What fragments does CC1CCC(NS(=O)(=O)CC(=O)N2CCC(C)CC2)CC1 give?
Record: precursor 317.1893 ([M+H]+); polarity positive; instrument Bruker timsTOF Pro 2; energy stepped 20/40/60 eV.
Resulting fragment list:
83.0866 <33>
97.1020 <39>
98.0975 <149>
112.1130 <119>
114.1284 <60>
126.0922 <208>
140.1080 <61>
162.0593 <66>
204.0704 <999>
221.0962 <456>
317.1910 <109>
CCS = 177.6
